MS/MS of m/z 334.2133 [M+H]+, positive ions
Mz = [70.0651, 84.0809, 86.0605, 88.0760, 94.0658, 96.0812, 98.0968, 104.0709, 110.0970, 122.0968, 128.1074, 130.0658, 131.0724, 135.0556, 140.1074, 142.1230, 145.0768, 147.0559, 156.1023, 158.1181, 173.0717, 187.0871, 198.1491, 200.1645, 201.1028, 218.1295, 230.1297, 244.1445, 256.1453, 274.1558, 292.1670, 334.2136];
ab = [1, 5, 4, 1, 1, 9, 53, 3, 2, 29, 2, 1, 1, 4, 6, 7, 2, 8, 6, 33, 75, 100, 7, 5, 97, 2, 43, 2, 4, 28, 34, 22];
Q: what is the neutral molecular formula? C18H27N3O3
Elucidated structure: CC(C)OCC(O)CN1CCC(n2c(=O)[nH]c3ccccc32)CC1
Which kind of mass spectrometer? Bruker timsTOF Pro 2
Energy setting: 40 eV
CCS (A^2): 183.2
